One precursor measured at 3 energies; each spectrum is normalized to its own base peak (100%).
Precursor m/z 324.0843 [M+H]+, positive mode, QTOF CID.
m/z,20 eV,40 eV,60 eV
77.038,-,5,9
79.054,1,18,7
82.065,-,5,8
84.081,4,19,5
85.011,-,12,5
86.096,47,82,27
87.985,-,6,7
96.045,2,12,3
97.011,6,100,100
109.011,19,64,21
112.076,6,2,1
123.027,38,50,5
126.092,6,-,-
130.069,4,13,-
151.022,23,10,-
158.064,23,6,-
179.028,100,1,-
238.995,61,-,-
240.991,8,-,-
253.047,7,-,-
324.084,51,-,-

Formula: C14H17N3O2S2
Smiles: CCN(C(=O)CSc1nnc(Cc2cccs2)o1)C1CC1
Name: N-cyclopropyl-N-ethyl-2-({5-[(thiophen-2-yl)methyl]-1,3,4-oxadiazol-2-yl}sulfanyl)acetamide
